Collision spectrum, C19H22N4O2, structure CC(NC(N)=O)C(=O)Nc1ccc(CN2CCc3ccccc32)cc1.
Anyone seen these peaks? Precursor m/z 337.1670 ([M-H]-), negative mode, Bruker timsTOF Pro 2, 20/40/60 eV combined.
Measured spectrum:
# M/Z	relative abundance	Ion
113.037	0.08	C4H5N2O2-
116.051	0.21	C8H6N-
118.067	0.21	C8H8N-
132.045	0.15	C8H6NO-
176.095	0.68	C10H12N2O-
177.103	0.03	C10H13N2O-
294.163	1.00	C18H20N3O-
CCS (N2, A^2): 194.4
